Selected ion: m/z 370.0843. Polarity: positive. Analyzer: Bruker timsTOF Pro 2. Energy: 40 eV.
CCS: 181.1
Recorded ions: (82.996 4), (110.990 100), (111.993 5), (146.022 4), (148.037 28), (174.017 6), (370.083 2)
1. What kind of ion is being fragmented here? [M+H]+
2. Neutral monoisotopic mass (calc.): 369.0759
3. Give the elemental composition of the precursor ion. C16H15F3N3O2S+
4. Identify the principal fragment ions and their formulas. 174.017 C7H3F3NO+, 148.037 C6H5F3N+, 110.990 C5H3OS+
5. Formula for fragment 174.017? C7H3F3NO+
6. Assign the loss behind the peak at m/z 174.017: C9H12N2OS
7. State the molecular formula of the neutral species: C16H14F3N3O2S
8. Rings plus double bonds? 10
9. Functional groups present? amide, pyridine, piperazine, thiophene, trifluoromethyl
10. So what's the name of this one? 1-(thiophene-3-carbonyl)-4-[3-(trifluoromethyl)pyridine-4-carbonyl]piperazine
11. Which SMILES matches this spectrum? c1nccc(C(=O)N2CCN(C(=O)c3ccsc3)CC2)c1C(F)(F)F
